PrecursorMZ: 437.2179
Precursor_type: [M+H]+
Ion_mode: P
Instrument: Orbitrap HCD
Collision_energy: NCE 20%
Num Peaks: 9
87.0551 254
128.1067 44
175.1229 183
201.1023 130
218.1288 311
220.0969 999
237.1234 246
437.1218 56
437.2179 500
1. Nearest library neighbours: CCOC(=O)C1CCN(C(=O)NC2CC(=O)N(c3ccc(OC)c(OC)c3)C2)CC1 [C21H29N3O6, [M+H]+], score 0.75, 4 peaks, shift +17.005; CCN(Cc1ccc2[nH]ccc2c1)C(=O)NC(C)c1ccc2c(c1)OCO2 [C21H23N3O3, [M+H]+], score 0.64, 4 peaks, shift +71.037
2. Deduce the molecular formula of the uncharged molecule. C24H28N4O4
3. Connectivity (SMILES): O=C(NCCn1c(C)cc2ccccc21)NC1CC(=O)N(c2ccc(OC)c(OC)c2)C1
